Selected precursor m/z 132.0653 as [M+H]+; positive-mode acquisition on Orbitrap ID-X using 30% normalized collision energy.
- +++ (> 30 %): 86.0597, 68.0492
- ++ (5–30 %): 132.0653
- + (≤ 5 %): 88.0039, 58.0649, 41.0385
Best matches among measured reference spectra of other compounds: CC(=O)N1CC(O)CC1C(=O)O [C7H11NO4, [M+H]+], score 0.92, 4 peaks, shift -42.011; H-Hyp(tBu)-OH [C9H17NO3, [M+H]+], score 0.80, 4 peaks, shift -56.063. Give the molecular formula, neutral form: C5H9NO3. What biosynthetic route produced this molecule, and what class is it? Amino acids and Peptides; Small peptides. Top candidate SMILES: O=C(O)C1CC(O)CN1. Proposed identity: L-Hydroxyproline. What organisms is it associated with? Vicia faba, Caenorhabditis elegans, Homo sapiens.
